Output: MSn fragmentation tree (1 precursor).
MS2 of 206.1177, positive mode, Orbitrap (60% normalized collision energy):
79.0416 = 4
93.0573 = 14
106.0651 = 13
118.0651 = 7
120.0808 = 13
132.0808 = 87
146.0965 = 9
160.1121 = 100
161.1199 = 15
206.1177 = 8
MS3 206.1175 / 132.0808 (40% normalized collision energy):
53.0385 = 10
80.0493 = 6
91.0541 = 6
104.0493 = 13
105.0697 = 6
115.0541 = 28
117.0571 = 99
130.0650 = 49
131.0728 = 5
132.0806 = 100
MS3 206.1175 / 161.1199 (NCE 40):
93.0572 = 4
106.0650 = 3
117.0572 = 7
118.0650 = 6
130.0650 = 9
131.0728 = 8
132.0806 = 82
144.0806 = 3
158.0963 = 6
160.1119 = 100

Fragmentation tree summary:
C12H16NO2+, minus C3H6O2 gives C9H10N+
C12H16NO2+, minus CHO2 gives C11H15N+
ADDUCT	[M+H]+
FORMULA	C12H15NO2
SMILES	O=C(O)C1(c2cccnc2)CCCCC1
